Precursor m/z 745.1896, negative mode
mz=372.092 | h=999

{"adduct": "[2M-H]-", "neutral_mass": "373.0984", "formula": "C19H19NO5S", "instrument": "Bruker timsTOF Pro 2", "collision_energy": "20 eV", "ccs": "258.2"}
